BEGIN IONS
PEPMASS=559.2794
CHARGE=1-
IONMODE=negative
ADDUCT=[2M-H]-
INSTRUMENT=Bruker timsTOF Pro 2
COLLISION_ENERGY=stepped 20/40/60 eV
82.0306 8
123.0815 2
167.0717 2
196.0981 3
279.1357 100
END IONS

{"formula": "C14H20N2O4", "groups": "carboxylic acid; amide", "smiles": "Cc1conc1CNC(=O)CC1CCC(C(=O)O)CC1"}
